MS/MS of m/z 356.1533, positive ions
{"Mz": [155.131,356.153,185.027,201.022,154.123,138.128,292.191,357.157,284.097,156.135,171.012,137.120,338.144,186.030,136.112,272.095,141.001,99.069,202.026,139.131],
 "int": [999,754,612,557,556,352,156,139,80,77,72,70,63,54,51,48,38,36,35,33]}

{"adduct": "[M+H]+", "formula": "C17H25NO5S", "fragments": "201.022 C8H9O4S+, 185.027 C8H9O3S+, 155.131 C9H17NO+, 154.123 C9H16NO+, 138.128 C9H16N+", "name": "(4aR,7aR)-4-(2,6-dimethoxybenzenesulfonyl)-2,2-dimethyl-octahydrocyclopenta[b][1,4]oxazine", "smiles": "COc1cccc(OC)c1S(=O)(=O)N1CC(C)(C)OC2CCCC21", "instrument": "Bruker timsTOF Pro 2", "collision_energy": "20 eV", "ccs": "176.3"}
